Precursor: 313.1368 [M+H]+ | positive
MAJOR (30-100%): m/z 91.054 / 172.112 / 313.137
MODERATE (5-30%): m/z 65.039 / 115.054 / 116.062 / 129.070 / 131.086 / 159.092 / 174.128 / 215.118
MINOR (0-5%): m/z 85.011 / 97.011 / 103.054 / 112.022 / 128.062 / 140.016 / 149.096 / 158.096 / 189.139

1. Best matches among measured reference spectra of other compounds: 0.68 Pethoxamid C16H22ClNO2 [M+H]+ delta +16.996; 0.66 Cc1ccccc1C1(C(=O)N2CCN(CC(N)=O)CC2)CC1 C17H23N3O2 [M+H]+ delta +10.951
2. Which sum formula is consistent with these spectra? C18H20N2OS
3. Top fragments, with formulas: 215.118 C13H15N2O+, 172.112 C12H14N+, 159.092 C10H11N2+, 131.086 C10H11+, 129.070 C10H9+, 116.062 C9H8+, 115.054 C9H7+, 91.054 C7H7+
4. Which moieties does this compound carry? amide, benzene ring, thiophene
5. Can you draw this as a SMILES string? CC(=NNC(=O)Cc1cccs1)c1ccc2c(c1)CCCC2
6. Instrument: Orbitrap ID-X, MSn scans merged into one pseudo-MS2
7. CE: merged NCE 20/30/40/60
